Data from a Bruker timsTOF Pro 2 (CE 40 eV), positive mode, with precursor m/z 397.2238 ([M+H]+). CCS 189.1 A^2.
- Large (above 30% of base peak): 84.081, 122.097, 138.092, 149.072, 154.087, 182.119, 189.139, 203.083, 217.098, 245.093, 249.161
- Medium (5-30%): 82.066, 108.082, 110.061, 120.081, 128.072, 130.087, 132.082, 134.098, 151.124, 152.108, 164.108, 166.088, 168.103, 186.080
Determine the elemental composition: C22H28N4O3. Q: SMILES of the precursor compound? COc1ccc(-c2noc(CCCC(=O)N3CCC(N4CC=CC4)CC3)n2)cc1.
